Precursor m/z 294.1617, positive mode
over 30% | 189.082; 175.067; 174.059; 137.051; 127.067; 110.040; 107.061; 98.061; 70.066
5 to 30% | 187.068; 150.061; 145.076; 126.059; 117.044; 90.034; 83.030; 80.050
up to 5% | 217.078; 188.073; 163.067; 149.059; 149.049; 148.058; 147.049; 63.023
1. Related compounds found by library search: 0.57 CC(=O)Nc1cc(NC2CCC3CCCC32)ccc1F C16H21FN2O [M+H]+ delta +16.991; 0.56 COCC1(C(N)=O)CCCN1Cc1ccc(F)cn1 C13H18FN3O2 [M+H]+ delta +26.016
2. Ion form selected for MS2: [M+H]+
3. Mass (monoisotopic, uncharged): 293.1540
4. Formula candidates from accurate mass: C8H20FN9S (-0.7 ppm), C15H20FN3O2 (+1.6 ppm), C13H25FNO3P (-4.0 ppm), C15H23N3OS (-6.0 ppm); 15 CHNOPSFCl formulas within 10 ppm
5. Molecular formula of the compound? C15H20FN3O2
6. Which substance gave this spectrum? (2R)-N-{2-fluoro-6-[(propan-2-yl)amino]phenyl}-6-oxopiperidine-2-carboxamide
7. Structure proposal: O=C1CCCC(C(=O)Nc2c(F)cccc2NC(C)C)N1
8. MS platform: Bruker timsTOF Pro 2
9. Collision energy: 60 eV
10. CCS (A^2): 167.2
